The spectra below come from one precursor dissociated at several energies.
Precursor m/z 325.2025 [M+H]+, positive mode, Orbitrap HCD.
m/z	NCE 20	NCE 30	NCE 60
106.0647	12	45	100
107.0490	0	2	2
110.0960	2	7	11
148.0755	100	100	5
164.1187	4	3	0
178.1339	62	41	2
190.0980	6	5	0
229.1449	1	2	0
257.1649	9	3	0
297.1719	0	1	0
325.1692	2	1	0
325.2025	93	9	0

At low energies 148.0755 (C9H10NO+) dominates the spectrum; 106.0647 (C7H8N+) does so at high energies.
Assigned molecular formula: C19H24N4O. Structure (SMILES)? CC(=O)Nc1ccc(CN2C3CCC2CC(n2cccn2)C3)cc1.
